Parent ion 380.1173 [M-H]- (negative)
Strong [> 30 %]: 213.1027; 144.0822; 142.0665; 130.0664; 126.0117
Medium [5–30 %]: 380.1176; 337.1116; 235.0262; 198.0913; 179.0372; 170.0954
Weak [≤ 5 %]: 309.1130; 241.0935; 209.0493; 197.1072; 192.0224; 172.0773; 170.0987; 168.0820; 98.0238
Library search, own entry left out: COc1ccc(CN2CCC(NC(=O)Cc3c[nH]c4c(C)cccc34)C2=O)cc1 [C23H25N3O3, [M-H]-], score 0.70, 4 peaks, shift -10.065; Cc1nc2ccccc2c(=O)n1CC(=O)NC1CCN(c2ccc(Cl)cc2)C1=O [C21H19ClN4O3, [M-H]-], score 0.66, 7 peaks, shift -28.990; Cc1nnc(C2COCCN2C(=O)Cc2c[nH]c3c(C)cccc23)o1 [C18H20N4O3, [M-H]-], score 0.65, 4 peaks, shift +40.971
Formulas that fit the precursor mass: C21H20ClN3O2 (+0.5 ppm), C11H27Cl2FN5O2P (-4.6 ppm), C14H25ClN3O5P (+6.7 ppm), C17H16ClN9 (+7.5 ppm); 116 CHNOPSFCl formulas within 10 ppm
Empirical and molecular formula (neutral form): C21H20ClN3O2
Structure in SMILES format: Cc1ccc2c(CC(=O)NC3CCN(c4ccc(Cl)cc4)C3=O)c[nH]c2c1
Which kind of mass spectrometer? Bruker timsTOF Pro 2
Energy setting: 40 eV
Collision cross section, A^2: 186.6
